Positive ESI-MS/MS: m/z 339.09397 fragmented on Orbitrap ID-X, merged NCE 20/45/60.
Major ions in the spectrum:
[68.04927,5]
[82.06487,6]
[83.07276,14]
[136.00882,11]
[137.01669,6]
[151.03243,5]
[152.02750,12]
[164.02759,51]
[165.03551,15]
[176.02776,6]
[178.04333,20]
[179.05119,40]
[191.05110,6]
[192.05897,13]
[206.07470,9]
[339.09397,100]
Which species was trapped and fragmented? [M+H]+. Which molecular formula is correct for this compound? C14H18N4O2S2. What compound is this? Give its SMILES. O=S(=O)(C1CC1)N1CCCN(c2ncnc3sccc23)CC1.
